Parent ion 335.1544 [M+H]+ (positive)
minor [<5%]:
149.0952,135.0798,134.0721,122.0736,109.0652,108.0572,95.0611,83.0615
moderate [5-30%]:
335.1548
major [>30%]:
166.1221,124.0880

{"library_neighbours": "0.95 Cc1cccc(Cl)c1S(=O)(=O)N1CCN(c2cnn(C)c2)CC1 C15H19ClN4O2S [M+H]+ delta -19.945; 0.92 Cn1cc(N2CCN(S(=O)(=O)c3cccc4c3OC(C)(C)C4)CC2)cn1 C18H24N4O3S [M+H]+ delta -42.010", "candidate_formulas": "C9H22N10S2 (+0.3 ppm), C8H24ClFN8OS (+1.5 ppm), C16H22N4O2S (+2.3 ppm), C14H21F3N4S (+9.6 ppm); 55 CHNOPSFCl formulas within 10 ppm", "formula": "C16H22N4O2S", "smiles": "c1cc(C)c(S(=O)(=O)N2CCN(c3cnn(C)c3)CC2)cc1C", "name": "1-(2,5-dimethylbenzenesulfonyl)-4-(1-methyl-1H-pyrazol-4-yl)piperazine", "instrument": "Bruker timsTOF Pro 2", "collision_energy": "20/40/60 eV combined", "ccs": "178.9"}
